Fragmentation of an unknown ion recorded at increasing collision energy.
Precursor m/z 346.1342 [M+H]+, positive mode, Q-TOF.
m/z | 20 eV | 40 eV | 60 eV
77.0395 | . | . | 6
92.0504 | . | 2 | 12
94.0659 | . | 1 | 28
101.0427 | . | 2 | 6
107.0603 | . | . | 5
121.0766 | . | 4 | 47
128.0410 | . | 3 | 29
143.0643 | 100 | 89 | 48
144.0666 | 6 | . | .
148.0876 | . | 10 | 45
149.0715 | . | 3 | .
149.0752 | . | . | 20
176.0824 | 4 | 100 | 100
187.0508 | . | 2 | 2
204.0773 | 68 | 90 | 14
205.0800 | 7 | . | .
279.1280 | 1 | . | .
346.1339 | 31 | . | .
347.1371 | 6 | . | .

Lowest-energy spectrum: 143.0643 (C6H11N2S+) on top. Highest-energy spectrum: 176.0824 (C9H10N3O+) on top.
- Determine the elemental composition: C16H19N5O2S
- Which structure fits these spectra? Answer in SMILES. CCc1nc(NC(=O)Cc2c(C)nc3cc(=O)[nH]n3c2C)sc1C
